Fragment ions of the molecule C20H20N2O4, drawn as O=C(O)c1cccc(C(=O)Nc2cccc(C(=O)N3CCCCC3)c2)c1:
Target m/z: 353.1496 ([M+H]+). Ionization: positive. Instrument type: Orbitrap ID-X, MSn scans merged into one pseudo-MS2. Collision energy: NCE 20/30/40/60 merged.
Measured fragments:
Big peaks, 30-100%:
51.023 [C4H3+] / 77.039 [C6H5+] / 95.049 [C6H7O+] / 105.033 [C7H5O+] / 123.044 [C7H7O2+] / 133.028 [C8H5O2+] / 149.023 [C8H5O3+] / 195.068 [C13H9NO+] / 252.066 [C15H10NO3+] / 270.076 [C15H12NO4+]
Mid-size peaks, 5-30%:
65.039 [C5H5+] / 196.076 [C13H10NO+]
